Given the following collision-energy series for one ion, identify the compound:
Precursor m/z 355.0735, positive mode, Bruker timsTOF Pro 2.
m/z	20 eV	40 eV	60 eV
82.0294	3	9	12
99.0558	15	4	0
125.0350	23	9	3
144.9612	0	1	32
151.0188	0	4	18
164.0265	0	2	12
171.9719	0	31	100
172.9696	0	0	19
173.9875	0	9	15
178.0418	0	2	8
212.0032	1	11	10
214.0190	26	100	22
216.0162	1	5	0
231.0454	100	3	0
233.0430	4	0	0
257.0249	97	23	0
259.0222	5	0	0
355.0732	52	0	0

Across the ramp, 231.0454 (C10H13Cl2N2+) is the base peak at the low end and 171.9719 (C7H4Cl2N+) at the high end.
1. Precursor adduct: [M+H]+
2. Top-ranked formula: C15H16Cl2N4O2
3. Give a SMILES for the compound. Cc1cc(NC(=O)NC2CCN(c3ccc(Cl)cc3Cl)C2)on1
